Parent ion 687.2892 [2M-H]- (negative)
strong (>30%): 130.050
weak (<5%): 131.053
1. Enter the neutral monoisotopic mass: 344.1485
2. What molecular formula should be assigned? C17H20N4O4
3. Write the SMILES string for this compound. CCc1c(NC(=O)N2CCOC(C(=O)O)C2)cnn1-c1ccccc1
4. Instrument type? Bruker timsTOF Pro 2
5. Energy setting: 60 eV
6. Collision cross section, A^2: 253.5
